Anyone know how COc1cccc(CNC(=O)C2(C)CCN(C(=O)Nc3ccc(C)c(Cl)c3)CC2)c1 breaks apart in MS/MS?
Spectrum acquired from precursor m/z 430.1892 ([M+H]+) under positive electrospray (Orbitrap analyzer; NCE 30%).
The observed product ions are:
Intense	126.0908
Moderate	98.0960, 289.1545
Faint	164.0700
